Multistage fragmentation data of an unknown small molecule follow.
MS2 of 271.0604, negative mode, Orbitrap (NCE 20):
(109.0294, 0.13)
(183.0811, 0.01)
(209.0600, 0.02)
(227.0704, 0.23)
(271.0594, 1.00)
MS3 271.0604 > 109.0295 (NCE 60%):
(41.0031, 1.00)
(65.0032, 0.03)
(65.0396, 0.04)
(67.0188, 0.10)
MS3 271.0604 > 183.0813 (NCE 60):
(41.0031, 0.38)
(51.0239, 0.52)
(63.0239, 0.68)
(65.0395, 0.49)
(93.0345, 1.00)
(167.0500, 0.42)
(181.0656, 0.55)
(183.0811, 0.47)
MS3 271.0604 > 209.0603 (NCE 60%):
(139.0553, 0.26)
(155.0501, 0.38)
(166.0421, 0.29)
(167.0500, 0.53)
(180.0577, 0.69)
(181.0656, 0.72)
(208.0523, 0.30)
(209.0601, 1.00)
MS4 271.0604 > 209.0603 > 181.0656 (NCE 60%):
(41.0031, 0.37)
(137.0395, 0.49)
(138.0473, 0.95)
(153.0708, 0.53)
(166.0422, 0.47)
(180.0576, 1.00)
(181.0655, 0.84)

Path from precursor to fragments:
C15H11O5- -(C9H6O3)-> C6H5O2-
C15H11O5- -(C2O4)-> C13H11O-
C15H11O5- -(CH2O3)-> C14H9O2- -(CO)-> C13H9O-
1. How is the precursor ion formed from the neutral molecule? [M-H]-
2. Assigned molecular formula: C15H12O5
3. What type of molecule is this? Organoheterocyclic compounds > Benzofurans > Benzofuranones
4. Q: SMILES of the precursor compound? O=C1OC(c2c(O)cccc2O)c2c(O)cc(C)cc21
